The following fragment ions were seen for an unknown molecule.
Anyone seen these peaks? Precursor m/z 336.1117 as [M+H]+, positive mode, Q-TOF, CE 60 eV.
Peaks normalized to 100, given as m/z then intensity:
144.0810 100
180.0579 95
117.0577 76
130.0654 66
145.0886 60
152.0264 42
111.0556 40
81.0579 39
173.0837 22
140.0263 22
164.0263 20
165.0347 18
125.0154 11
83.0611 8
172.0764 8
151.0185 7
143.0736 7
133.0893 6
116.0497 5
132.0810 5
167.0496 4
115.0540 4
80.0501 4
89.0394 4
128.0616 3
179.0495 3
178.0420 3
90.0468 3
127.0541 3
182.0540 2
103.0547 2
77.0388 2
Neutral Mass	335.1037
Precursor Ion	C16H19ClN3O3+
Formula	C16H18ClN3O3
Smiles	CCc1noc(COCC(=O)N2CCCc3cccc(Cl)c32)n1
